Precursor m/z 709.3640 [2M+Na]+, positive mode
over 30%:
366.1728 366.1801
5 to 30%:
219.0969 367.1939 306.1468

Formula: C17H24F3N3O
Smiles: Cc1cnn(CC2CCCN2C(=O)C2CCCCC2C(F)(F)F)c1
Name: 4-methyl-1-({1-[2-(trifluoromethyl)cyclohexanecarbonyl]pyrrolidin-2-yl}methyl)-1H-pyrazole
Instrument: Bruker timsTOF Pro 2
Collision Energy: 60 eV
Ccs: 247.4
